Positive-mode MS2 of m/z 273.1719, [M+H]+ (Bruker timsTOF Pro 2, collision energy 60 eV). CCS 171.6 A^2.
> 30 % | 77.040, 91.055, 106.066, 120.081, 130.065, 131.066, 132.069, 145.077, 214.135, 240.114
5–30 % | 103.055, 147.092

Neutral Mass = 272.1637
Precursor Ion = C15H21N4O+
Fragments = 214.135 C13H16N3+, 106.066 C7H8N+, 91.055 C7H7+
Diagnostic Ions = 77.040 = phenyl
Formula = C15H20N4O
Rdbe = 8
Groups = urea; benzene ring; pyrazole
Smiles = Cc1ccc(-n2nc(C(C)(C)C)cc2NC(N)=O)cc1
